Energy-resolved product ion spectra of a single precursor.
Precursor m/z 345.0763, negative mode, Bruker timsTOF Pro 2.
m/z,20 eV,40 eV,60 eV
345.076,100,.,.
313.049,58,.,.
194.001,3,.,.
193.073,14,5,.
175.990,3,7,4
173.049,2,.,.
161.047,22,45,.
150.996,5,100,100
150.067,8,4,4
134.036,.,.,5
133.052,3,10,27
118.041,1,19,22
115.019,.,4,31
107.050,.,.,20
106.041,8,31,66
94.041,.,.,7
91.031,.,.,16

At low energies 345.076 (C16H14ClN4O3-) dominates the spectrum; 150.996 (C8H4ClO-) does so at high energies.
Precursor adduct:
[M-H]-
Annotated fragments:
313.049 C15H10ClN4O2-, 193.073 C8H9N4O2-, 161.047 C7H5N4O-, 150.996 C8H4ClO-, 133.052 C6H5N4-, 118.041 C6H4N3-, 115.019 C8H3O-, 106.041 C5H4N3-
Molecular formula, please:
C16H15ClN4O3
Structure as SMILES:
COC1CC(c2ncn[nH]2)N(C(=O)c2cc3cc(Cl)ccc3o2)C1
Name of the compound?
5-[(2S,4R)-1-(5-chloro-1-benzofuran-2-carbonyl)-4-methoxypyrrolidin-2-yl]-1H-1,2,4-triazole
